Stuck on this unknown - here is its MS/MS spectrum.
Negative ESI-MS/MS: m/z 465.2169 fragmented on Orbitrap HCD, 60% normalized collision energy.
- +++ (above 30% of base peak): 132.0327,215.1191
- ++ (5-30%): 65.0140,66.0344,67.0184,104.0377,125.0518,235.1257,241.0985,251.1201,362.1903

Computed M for [M-H]-: 465.2169 + 1.0073 = 466.2242
Of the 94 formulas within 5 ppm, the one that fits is C23H27FN8O2 (+0.2 ppm, RDBE 14).
How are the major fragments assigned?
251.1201 C13H16FN2O2-, loss of C10H10N6
241.0985 C14H13N2O2-, loss of C9H13FN6
235.1257 C13H16FN2O-, loss of C10H10N6O
215.1191 C13H15N2O-, loss of C10H11FN6O
125.0518 C6H6FN2-, loss of C17H20N6O2
67.0184 C4H3O-, loss of C19H23FN8O
66.0344 C4H4N-, loss of C19H22FN7O2
The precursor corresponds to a C23H27FN8O2 species with structure O=C(Nc1ccc(F)c(NC(=O)C2CCCCC2)c1)C1CCN(c2ccc3nnnn3n2)CC1.
